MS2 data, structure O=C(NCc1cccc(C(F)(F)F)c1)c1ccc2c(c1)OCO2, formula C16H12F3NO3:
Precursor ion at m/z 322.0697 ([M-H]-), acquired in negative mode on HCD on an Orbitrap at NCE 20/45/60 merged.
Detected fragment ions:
322.070, 100; 91.018, 25; 145.026, 9; 200.032, 6; 109.029, 5
